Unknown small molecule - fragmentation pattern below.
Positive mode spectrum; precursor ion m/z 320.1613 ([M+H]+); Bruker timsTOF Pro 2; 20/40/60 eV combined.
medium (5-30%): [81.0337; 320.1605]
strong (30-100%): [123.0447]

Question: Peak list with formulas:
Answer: 123.0447 C7H7O2+, 81.0337 C5H5O+
Question: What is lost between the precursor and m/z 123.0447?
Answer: C9H15N3O2
Question: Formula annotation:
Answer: C16H21N3O4
Question: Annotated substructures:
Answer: amide, morpholine, furan
Question: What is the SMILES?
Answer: c1(C)oc(C)cc1C(=O)N1CCOC(c2nnc(C(C)C)o2)C1
